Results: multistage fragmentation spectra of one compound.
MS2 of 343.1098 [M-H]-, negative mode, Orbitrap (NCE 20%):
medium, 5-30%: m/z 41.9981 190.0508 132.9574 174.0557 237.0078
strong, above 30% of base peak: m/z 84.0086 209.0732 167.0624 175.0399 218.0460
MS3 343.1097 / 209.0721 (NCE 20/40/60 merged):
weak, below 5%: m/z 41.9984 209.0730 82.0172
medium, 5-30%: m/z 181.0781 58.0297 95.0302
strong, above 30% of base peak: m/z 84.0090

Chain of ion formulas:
C18H16FN2O4-, minus C5H7FO3 gives C13H9N2O-
1. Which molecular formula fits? C18H17FN2O4
2. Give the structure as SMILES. O=C(NCc1ccc(F)cc1)NCC(O)c1ccc(-c2ccco2)o1
